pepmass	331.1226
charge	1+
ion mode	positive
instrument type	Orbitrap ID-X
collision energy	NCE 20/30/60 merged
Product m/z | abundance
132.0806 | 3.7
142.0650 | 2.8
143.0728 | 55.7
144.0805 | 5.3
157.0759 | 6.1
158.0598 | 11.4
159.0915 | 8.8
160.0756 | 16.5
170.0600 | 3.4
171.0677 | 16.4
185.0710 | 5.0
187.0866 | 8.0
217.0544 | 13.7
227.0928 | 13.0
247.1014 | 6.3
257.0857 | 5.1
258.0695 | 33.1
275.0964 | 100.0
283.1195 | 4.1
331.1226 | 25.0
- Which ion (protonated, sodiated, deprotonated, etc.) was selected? [M+H]+
- MONOISOTOPIC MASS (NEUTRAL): 330.1150
- Which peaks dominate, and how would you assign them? 275.0964 C13H15N4OS+; 258.0695 C13H12N3OS+; 247.1014 C12H15N4S+; 227.0928 C12H11N4O+; 217.0544 C10H9N4S+; 160.0756 C10H10NO+; 158.0598 C10H8NO+; 143.0728 C10H9N+
- Which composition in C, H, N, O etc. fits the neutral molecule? C16H18N4O2S
- Index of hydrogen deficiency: 10
- Contained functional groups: amide, thioether, benzene ring
- Write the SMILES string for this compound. CCC(=O)N1c2ccccc2-c2nnc(SC)nc2OC1CC
